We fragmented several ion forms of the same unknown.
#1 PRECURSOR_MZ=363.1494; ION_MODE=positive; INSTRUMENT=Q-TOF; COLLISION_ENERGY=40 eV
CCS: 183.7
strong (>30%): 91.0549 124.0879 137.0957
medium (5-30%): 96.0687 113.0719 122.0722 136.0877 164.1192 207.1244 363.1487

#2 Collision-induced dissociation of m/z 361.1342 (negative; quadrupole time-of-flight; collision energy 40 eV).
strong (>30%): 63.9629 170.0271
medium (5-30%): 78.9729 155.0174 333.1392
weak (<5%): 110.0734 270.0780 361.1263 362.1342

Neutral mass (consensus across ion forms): 362.1421 from 363.1494 as [M+H]+; 362.1415 from 361.1342 as [M-H]-
Q: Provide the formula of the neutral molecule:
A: C17H22N4O3S
Q: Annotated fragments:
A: from the [M-H]- precursor, 333.1392 C16H21N4O2S-; 170.0271 C7H8NO2S-; 155.0174 C7H7O2S-; 78.9729 HNO2S-; 63.9629 O2S-
Q: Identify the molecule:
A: N-[1-(1,3-dimethyl-1H-pyrazol-5-yl)-2-oxopiperidin-3-yl]-1-phenylmethanesulfonamide
Q: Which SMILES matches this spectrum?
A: Cc1cc(N2CCCC(NS(=O)(=O)Cc3ccccc3)C2=O)n(C)n1
